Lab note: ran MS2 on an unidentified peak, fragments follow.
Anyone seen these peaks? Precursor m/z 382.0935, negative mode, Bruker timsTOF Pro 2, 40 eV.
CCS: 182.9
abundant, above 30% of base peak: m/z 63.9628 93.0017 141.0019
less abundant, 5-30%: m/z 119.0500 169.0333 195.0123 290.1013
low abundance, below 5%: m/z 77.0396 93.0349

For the [M-H]- case the neutral comes to 382.0935 + 1.0073 = 383.1008 Da.
Of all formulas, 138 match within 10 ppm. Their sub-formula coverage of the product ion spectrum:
C13H17N7O5S -1.1 ppm, 100%
C18H19F2NO4S +1.3 ppm, 100%
C15H20F3NO5S -1.7 ppm, 100%
C12H21N3O9S +2.4 ppm, 100%
Tie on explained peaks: C18H19F2NO4S vs C13H17N7O5S. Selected C18H19F2NO4S at +1.3 ppm, RDBE 9.
Product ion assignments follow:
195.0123 C9H7O3S-, loss of C9H11F2NO
169.0333 C8H9O2S-, loss of C10H9F2NO2
141.0019 C6H5O2S-, loss of C12H13F2NO2
93.0017 C2H5O2S-, loss of C16H13F2NO2
63.9628 O2S-, loss of C18H18F2NO2
Candidate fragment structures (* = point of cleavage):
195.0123 *C(=O)c1ccccc1S(=O)(=O)CC
169.0333 *c1ccccc1S(=O)(=O)CC
141.0019 *c1ccccc1S(*)(=O)=O
93.0017 *S(=O)(=O)CC
Structure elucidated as CCS(=O)(=O)c1ccccc1C(=O)NC(C)c1cccc(OC(F)F)c1; its formula is C18H19F2NO4S.
